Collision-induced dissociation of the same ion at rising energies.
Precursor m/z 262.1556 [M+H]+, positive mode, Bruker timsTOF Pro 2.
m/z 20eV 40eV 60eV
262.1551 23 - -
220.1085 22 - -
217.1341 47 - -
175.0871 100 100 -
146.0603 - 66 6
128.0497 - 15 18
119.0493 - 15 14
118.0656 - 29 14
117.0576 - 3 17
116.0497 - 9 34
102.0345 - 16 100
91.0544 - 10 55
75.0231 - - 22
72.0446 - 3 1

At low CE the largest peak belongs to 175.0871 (C10H11N2O+); by high CE, 102.0345 (C7H4N+) is largest.
FRAGMENTS: 220.1085 C11H14N3O2+, 217.1341 C13H17N2O+, 175.0871 C10H11N2O+, 146.0603 C9H8NO+, 128.0497 C9H6N+, 119.0493 C8H7O+, 118.0656 C8H8N+, 117.0576 C8H7N+
FORMULA: C14H19N3O2
SMILES: CC(C)N(CCOc1ccc(C#N)cc1)CC(N)=O
